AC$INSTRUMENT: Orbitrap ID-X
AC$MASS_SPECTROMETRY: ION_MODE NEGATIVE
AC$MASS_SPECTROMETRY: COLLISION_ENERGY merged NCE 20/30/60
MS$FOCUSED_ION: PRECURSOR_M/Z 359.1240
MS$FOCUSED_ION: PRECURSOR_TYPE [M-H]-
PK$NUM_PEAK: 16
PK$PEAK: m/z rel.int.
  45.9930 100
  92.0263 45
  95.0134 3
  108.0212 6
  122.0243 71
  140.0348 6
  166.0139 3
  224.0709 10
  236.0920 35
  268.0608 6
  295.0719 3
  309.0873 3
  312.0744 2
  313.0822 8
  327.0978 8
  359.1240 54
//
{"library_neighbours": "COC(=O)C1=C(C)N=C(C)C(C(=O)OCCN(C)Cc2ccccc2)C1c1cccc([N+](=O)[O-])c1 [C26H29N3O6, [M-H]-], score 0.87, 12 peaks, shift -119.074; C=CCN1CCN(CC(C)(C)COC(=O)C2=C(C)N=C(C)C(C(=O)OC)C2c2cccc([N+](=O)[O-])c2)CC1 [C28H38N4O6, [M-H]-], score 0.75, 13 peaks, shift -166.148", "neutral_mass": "360.1321", "formula": "C18H20N2O6", "precursor_ion": "C18H19N2O6-", "fragments": "327.0978 C17H15N2O5-, 313.0822 C16H13N2O5-, 268.0608 C15H10NO4-, 236.0920 C12H14NO4-, 224.0709 C14H10NO2-, 122.0243 C6H4NO2-, 92.0263 C6H4O-, 45.9930 NO2-", "rdbe": "10", "name": "nitrendipine", "smiles": "CCOC(=O)C1=C(C)NC(C)=C(C(=O)OC)C1c1cccc([N+](=O)[O-])c1"}
